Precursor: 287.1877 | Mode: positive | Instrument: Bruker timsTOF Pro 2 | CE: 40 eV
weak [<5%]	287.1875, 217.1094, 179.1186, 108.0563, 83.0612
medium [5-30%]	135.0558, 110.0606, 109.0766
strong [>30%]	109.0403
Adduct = [M+H]+
Formula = C16H22N4O
Groups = amide; pyridine; pyrazole
Smiles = CCC(CC)n1nc(C(=O)Nc2ccnc(C)c2)cc1C
Name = 5-methyl-N-(2-methylpyridin-4-yl)-1-(pentan-3-yl)-1H-pyrazole-3-carboxamide
